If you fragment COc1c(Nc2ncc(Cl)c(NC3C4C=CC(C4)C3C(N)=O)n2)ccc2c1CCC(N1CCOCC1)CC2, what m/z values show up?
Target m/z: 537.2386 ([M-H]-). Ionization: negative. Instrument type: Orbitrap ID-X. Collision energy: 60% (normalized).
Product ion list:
(65.9979 6%) C3NO-
(83.0245 4%) C3H3N2O-
(260.1514 14%)
(263.0918 8%)
(285.1465 7%)
(299.0691 5%)
(300.1700 4%)
(306.0983 4%) C16H12N5O2-
(327.1001 3%)
(376.1760 29%) C21H22N5O2-
(387.1447 18%)
(402.1683 8%) C20H25ClN5O2-
(412.1527 100%) C21H23ClN5O2-
(413.1602 14%)
(428.1844 12%) C22H27ClN5O2-
(456.1668 8%) C22H25ClN6O3-
